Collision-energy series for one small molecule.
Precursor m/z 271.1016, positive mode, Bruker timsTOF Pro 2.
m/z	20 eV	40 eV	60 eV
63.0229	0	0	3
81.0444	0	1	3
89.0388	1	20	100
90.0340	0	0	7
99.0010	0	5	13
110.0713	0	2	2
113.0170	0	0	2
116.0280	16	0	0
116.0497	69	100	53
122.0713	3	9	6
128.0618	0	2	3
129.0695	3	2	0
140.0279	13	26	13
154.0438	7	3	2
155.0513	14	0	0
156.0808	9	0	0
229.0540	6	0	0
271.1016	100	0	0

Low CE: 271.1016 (C14H15N4S+) most intense. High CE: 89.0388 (C7H5+) most intense.
So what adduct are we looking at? [M+H]+
What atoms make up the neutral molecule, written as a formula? C14H14N4S
Compound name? 3-({[5-methyl-4-(prop-2-en-1-yl)-4H-1,2,4-triazol-3-yl]sulfanyl}methyl)benzonitrile
Structure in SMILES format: C=CCn1c(C)nnc1SCc1cccc(C#N)c1
